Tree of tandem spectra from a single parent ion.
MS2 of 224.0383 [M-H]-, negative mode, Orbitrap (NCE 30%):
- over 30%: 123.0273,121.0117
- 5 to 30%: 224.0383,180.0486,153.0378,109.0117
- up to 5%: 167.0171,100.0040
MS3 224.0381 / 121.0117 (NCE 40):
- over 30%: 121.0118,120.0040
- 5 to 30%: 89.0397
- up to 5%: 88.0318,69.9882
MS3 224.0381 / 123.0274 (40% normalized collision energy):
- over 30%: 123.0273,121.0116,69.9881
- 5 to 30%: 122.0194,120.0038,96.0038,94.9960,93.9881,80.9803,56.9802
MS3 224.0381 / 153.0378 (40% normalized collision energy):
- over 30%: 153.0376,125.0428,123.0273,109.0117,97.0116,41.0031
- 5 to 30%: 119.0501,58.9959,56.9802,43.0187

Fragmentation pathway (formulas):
C10H10NO3S-, minus C3H5NO3 gives C7H5S-
C10H10NO3S-, minus C3H3NO3 gives C7H7S-
C10H10NO3S-, minus C2HNO2 gives C8H9OS-
Formula: C10H11NO3S
Smiles: O=C(O)CNC(=O)c1cc2c(s1)CCC2
